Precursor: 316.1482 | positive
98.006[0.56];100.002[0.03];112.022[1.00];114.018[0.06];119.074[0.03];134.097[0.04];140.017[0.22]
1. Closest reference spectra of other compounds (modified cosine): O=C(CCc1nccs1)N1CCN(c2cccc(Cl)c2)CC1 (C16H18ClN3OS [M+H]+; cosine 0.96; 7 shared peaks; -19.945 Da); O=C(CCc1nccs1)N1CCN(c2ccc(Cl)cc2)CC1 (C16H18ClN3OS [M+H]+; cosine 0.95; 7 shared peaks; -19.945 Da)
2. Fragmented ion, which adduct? [M+H]+
3. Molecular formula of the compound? C17H21N3OS
4. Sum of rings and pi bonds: 9
5. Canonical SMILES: Cc1cccc(N2CCN(C(=O)CCc3nccs3)CC2)c1
6. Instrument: Bruker timsTOF Pro 2
7. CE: 60 eV
8. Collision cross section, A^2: 181.7
